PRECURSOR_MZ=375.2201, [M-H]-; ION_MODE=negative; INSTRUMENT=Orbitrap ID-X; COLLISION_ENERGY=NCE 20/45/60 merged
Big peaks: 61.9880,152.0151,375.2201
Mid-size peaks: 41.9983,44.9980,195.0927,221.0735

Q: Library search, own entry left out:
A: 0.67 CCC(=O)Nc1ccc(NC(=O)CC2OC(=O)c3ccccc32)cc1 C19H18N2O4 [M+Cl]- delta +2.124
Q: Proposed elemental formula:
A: C20H29FN4O2
Q: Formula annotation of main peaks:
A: 221.0735 C11H10FN2O2-; 41.9983 CNO-
Q: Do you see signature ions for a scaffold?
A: 41.9983 = cyanate
Q: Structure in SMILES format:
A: C1CC(C2CCCN2)CCN1C(=O)Nc1cc(F)cc(N2CCOCC2)c1
